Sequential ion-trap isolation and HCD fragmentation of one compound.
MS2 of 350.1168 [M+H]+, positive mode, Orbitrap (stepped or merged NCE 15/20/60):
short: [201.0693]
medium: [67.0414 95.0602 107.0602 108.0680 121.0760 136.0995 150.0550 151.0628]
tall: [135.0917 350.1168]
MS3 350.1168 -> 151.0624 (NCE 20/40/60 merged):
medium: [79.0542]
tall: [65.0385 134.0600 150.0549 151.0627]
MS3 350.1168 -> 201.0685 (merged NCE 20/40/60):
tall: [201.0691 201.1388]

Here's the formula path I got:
C16H20N3O4S+ -(C8H11N2O2S)-> C8H9NO2+
C16H20N3O4S+ -(C8H7NO2)-> C8H13N2O2S+
{"formula": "C16H19N3O4S", "smiles": "CN(c1ccc(C(=O)O)cc1)S(=O)(=O)c1c2c(nn1C)CCCC2"}
